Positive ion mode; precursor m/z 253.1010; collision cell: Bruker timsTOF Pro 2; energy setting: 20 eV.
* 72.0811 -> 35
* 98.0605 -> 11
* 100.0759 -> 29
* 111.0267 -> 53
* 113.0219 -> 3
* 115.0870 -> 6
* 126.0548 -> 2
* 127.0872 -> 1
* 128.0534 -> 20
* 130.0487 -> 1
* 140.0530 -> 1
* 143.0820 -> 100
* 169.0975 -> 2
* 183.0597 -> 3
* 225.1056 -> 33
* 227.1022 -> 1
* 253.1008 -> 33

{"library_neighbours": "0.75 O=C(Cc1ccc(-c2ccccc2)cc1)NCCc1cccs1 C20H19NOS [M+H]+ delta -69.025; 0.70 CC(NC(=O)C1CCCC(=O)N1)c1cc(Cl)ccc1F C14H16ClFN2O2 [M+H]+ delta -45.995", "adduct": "[M+H-NH3]+", "neutral_mass": "269.1198", "formula": "C12H19N3O2S", "fragments": "225.1056 C11H17N2OS+, 143.0820 C6H11N2O2+, 111.0267 C6H7S+, 100.0759 C5H10NO+, 72.0811 C4H10N+", "smiles": "CC(C)(CNC(=O)NCCc1cccs1)C(N)=O", "name": "2,2-dimethyl-3-({[2-(thiophen-2-yl)ethyl]carbamoyl}amino)propanamide"}
